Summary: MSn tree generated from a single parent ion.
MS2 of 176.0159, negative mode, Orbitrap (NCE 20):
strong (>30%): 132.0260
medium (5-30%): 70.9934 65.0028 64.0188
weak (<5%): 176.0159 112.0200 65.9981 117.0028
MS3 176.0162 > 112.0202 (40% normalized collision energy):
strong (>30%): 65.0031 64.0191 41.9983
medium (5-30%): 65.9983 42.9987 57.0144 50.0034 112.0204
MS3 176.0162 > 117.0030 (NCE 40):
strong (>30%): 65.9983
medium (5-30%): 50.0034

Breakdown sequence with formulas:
C6H4F2NO3- -(CHFO2)-> C5H3FNO-
C6H4F2NO3- -(C2H3O2)-> C4HF2NO-
- What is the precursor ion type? [M-H]-
- Predicted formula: C6H5F2NO3
- Candidate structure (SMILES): Cc1noc(C(F)F)c1C(=O)O
- What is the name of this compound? 5-(difluoromethyl)-3-methyl-1,2-oxazole-4-carboxylic acid
